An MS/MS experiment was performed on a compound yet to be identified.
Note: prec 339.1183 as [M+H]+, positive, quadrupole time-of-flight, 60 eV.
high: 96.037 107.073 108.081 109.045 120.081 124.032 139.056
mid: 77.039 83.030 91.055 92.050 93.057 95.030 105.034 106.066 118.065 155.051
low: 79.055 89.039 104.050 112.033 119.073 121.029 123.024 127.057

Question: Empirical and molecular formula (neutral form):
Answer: C16H19FN2O3S
Question: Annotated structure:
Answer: COc1ccc(S(=O)(=O)NCCc2ccncc2C)c(C)c1F
